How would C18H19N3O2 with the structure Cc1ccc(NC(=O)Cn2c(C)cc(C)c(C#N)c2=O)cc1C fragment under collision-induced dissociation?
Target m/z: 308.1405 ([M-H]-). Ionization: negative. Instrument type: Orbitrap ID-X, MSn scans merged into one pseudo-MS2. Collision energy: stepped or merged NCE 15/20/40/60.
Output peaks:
41.9984 = 4 [CNO-], 64.0192 = 2, 65.9985 = 2, 131.0377 = 2 [C8H5NO-], 132.0455 = 9 [C8H6NO-], 133.0408 = 9 [C7H5N2O-], 159.0564 = 45 [C9H7N2O-], 187.0511 = 100 [C10H7N2O2-]
